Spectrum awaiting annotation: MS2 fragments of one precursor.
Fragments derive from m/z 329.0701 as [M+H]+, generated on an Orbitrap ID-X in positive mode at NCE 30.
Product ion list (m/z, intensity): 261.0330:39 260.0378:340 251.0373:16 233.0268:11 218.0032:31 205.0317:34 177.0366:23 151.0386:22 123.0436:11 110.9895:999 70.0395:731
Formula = C15H12N4O3S
Groups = ester, methoxy, benzene ring, thiophene
Smiles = COc1cc(C=Nn2cnnc2)ccc1OC(=O)c1cccs1
